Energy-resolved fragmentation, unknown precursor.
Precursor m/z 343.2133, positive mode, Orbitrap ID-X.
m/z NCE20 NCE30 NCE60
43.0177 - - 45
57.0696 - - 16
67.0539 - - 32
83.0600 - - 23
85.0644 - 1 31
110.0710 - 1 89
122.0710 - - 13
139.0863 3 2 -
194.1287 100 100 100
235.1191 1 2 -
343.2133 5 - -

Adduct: [M+H]+
Fragments: 194.1287 C10H16N3O+; 122.0710 C6H8N3+; 110.0710 C5H8N3+; 85.0644 C5H9O+; 83.0600 C4H7N2+; 67.0539 C5H7+; 57.0696 C4H9+; 43.0177 C2H3O+
Formula: C19H26N4O2
Smiles: Cc1ccc(NC(=O)C(C)Nc2cnn(CC3CCCO3)c2)cc1C
